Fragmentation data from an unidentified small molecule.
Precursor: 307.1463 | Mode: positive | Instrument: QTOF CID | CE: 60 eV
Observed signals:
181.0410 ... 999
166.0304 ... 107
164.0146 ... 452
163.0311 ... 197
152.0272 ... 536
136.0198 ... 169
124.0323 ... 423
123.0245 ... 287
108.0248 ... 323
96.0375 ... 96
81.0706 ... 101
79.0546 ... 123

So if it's [M+H]+, the molecule itself is 307.1463 - 1.0073 = 306.1390 Da.
Searched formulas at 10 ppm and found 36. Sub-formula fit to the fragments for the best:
C9H19FN8OS +1.2 ppm, 90%
C16H19FN2O3 +3.4 ppm, 100%
C12H18N8S +4.9 ppm, 79%
C19H18N2O2 +7.2 ppm, 89%
Of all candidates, C16H19FN2O3 explains the product ions best (+3.4 ppm, RDBE 8).
Explaining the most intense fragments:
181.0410 C8H6FN2O2+, loss of C8H14O
164.0146 C8H3FNO2+, loss of C8H17NO
163.0311 C8H4FN2O+, loss of C8H16O2
81.0706 C6H9+, loss of C10H11FN2O3
79.0546 C6H7+, loss of C10H13FN2O3
The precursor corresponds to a C16H19FN2O3 species with structure CC1(C)CC(n2ncc3c(O)ccc(F)c3c2=O)C(C)(C)O1.
